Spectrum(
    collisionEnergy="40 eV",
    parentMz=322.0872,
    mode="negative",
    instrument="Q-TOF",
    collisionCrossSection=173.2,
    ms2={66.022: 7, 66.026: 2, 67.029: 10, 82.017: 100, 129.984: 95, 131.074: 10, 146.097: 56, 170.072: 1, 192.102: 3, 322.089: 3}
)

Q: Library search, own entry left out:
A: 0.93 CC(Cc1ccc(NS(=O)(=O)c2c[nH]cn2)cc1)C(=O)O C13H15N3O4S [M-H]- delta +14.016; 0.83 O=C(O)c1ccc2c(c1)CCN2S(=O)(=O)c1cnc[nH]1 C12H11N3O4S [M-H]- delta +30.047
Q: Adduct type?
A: [M-H]-
Q: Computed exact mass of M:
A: 323.0940
Q: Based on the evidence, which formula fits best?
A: C14H17N3O4S
Q: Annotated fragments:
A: 146.097 C10H12N-; 131.074 C9H9N-; 129.984 C3H2N2O2S-; 67.029 C3H3N2-; 66.022 C3H2N2-
Q: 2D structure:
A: CCC(Cc1ccc(NS(=O)(=O)c2c[nH]cn2)cc1)C(=O)O
